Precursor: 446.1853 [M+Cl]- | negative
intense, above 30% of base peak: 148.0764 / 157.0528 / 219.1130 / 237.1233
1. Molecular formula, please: C23H29N3O4
2. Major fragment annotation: 237.1233 C12H17N2O3-; 219.1130 C12H15N2O2-; 148.0764 C9H10NO-
3. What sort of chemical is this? Organoheterocyclic compounds > Indoles and derivatives
4. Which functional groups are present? ester; amide; methoxy; benzene ring; indole
5. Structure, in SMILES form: CCOC(=O)c1c(C)[nH]c(CCC(=O)NCCc2c[nH]c3ccc(OC)cc23)c1C
6. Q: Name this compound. ETHYL 5-(2-{[2-(5-METHOXY-1H-INDOL-3-YL)ETHYL]CARBAMOYL}ETHYL)-2,4-DIMETHYL-1H-PYRROLE-3-CARBOXYLATE
7. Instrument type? Orbitrap ID-X
8. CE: NCE 60%
